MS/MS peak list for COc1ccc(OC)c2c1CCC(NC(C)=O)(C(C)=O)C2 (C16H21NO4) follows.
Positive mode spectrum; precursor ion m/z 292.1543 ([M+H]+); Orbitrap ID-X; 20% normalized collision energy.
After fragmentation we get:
strong (>30%): 189.0909 [C12H13O2+] 233.1171 [C14H17O3+] 250.1436 [C14H20NO3+] 292.1542 [C16H22NO4+]
medium (5-30%): 191.1065 [C12H15O2+] 204.1018 [C12H14NO2+] 232.1332 [C14H18NO2+]
weak (<5%): 43.0178 [C2H3O+] 60.0443 [C2H6NO+] 102.0549 194.0380 215.1068 [C14H15O2+] 274.1444 [C16H20NO3+]
